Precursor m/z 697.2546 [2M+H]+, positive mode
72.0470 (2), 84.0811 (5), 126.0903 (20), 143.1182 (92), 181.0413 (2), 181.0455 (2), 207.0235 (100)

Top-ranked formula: C16H20N4O3S
Precursor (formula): C32H41N8O6S2+
From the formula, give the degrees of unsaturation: 9
Structure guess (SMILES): c1cc2nc(NC(=O)NC3CCN(C(C)=O)CC3)sc2cc1OC
Instrument: Bruker timsTOF Pro 2
Energy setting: 60 eV
CCS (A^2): 272.3
